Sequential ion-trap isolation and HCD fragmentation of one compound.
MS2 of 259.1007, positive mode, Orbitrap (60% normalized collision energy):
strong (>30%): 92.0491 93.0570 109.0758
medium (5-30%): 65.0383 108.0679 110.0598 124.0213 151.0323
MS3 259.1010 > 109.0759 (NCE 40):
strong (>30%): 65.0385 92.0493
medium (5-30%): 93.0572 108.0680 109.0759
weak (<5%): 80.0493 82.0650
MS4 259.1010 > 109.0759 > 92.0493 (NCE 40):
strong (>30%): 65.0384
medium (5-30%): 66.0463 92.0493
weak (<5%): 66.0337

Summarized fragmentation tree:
C13H15N4S+ -(C7H6N2S)-> C6H9N2+ -(H3N)-> C6H6N+
Adduct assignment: [M+H]+
Empirical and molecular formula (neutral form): C13H14N4S
Assigned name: 1,3-bis(4-aminophenyl)thiourea
What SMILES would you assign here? Nc1ccc(N=C(S)Nc2ccc(N)cc2)cc1
